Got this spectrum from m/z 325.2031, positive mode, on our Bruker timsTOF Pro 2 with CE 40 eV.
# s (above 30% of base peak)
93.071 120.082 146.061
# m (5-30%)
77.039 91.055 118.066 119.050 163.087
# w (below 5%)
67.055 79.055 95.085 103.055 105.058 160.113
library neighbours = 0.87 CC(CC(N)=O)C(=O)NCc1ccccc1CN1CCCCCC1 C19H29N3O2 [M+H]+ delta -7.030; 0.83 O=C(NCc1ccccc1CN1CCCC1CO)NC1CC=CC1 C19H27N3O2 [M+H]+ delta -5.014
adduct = [M+H]+
candidate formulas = C19H24N4O (+2.5 ppm), C14H24F4N4 (+6.5 ppm), C16H28N4OS (-7.9 ppm), C17H34Cl2O (-8.8 ppm); 24 CHNOPSFCl formulas within 10 ppm
formula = C19H24N4O
diagnostic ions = 91.055 = benzyl/tropylium, 77.039 = phenyl
groups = urea, benzene ring, pyrazole
smiles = O=C(NCc1ccc(Cn2cccn2)cc1)NC(C1CC1)C1CC1
